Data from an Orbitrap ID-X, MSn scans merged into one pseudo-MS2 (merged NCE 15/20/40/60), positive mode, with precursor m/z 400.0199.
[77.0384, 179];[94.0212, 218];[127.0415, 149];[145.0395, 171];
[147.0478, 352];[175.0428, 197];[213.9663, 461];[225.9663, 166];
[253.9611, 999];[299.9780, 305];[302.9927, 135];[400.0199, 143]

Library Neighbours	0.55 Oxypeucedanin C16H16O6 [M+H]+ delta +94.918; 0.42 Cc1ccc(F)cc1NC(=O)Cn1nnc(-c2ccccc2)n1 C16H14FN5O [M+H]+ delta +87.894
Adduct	[M+H]+
Neutral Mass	399.0131
Formula	C17H11BrFN5O
Smiles	Cc1c(-c2nc(-c3ccccc3)no2)nnn1-c1ccc(Br)cc1F
